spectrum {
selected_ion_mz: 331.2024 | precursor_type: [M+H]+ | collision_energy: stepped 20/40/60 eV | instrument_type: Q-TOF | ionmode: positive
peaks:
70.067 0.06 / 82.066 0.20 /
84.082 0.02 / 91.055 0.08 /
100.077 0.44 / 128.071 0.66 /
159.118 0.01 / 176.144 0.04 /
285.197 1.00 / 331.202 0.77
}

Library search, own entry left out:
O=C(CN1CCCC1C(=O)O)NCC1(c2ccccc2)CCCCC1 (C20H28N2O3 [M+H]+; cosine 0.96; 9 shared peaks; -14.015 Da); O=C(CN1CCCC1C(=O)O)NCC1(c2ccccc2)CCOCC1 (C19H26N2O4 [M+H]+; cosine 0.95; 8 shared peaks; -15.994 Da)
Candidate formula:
C19H26N2O3
Does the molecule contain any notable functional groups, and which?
carboxylic acid; amide; tertiary amine; benzene ring; pyrrolidine
Structure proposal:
O=C(CN1CCCC1C(=O)O)NCC1(c2ccccc2)CCCC1
